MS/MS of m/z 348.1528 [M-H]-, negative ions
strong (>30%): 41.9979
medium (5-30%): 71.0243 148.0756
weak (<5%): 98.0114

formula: C18H21F2N3O2
diagnostic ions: 41.9979 = cyanate
groups: amide; benzene ring
smiles: O=C(CCc1ccccc1)NCc1nc(C2CCC(F)(F)CC2)no1
instrument: Orbitrap ID-X
collision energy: NCE 60%
